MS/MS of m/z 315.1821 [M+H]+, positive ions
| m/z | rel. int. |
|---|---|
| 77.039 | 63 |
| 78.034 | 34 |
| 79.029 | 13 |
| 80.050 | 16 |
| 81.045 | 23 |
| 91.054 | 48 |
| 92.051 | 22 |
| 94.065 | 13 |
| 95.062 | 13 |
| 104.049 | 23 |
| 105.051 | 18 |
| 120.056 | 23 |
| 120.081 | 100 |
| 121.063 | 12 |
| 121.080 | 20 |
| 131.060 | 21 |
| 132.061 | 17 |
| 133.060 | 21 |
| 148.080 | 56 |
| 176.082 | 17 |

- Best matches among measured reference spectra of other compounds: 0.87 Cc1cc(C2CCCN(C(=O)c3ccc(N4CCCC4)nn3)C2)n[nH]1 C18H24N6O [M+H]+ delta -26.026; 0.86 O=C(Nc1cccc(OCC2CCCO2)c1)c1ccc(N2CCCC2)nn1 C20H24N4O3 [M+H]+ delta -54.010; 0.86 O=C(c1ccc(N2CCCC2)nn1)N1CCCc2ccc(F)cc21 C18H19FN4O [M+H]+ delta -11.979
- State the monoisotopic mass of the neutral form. 314.1743
- Formulas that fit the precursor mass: C12H25F3N4S (-1.2 ppm), C17H22N4O2 (+1.7 ppm), C16H26O6 (+6.0 ppm), C14H28F2O3S (+6.7 ppm), C14H26N4O2S (-9.0 ppm); 28 CHNOPSFCl formulas within 10 ppm
- Deduce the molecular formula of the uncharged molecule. C17H22N4O2
- The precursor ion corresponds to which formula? C17H23N4O2+
- Exercise: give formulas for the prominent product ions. 120.081 C8H10N+, 120.056 C6H6N3+, 104.049 C7H6N+, 92.051 C6H6N+, 91.054 C7H7+, 81.045 C4H5N2+, 78.034 C5H4N+, 77.039 C6H5+
- Which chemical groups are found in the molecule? amide, pyrrolidine, alkyne
- Annotated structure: C#CC(NC(=O)c1ccc(N2CCCC2)nn1)C1CCOCC1
- Molecule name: N-[1-(oxan-4-yl)prop-2-yn-1-yl]-6-(pyrrolidin-1-yl)pyridazine-3-carboxamide
- MS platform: Bruker timsTOF Pro 2
- CE: 60 eV
- Collision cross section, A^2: 187.9
